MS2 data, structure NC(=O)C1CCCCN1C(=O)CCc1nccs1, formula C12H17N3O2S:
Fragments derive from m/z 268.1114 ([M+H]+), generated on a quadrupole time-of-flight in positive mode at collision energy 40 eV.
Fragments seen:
98.0070 / 146
112.0224 / 405
140.0175 / 1000
